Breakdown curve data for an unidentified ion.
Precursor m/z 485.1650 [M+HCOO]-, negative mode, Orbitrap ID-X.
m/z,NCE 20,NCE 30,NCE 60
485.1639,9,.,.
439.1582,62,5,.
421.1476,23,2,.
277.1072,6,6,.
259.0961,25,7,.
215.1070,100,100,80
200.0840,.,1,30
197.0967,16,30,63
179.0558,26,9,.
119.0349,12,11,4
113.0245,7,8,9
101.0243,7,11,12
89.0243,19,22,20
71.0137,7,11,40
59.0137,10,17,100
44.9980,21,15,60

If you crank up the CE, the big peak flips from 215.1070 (C14H15O2-) to 59.0137 (C2H3O2-).
Proposed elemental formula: C21H28O10
What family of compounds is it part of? Organic oxygen compounds > Organooxygen compounds > Carbohydrates and carbohydrate conjugates
Biosynthesis-based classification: Terpenoids / Sesquiterpenoids
Write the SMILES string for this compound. CC1=C2C(=O)C=C(COC3OC(CO)C(O)C(O)C3O)C2C2OC(=O)C(C)C2C(O)C1
Proposed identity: Cichorioside B
From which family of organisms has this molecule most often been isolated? Asteraceae
